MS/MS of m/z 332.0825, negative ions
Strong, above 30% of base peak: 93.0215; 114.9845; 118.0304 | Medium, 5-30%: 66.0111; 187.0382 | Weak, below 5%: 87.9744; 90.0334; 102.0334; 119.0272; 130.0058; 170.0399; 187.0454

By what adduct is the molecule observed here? [M-H]-
Best-fit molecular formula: C14H15N5O3S
Propose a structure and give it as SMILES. CCOc1ccc(-c2noc(Cn3cnnc3S(C)=O)n2)cc1
Exam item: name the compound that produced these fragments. 3-(4-ethoxyphenyl)-5-[(3-methanesulfinyl-4H-1,2,4-triazol-4-yl)methyl]-1,2,4-oxadiazole
MS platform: Bruker timsTOF Pro 2
Collision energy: 60 eV
Collision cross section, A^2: 185.7
